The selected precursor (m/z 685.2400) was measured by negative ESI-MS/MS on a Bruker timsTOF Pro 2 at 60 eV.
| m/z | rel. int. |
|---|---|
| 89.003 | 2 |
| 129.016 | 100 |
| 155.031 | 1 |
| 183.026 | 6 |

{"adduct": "[2M-H]-", "neutral_mass": "343.1231", "formula": "C16H19F2NO5", "smiles": "CC(Oc1ccc(F)c(F)c1)C(=O)N(CC(=O)O)C1CCOCC1", "name": "2-[2-(3,4-difluorophenoxy)-N-(oxan-4-yl)propanamido]acetic acid"}
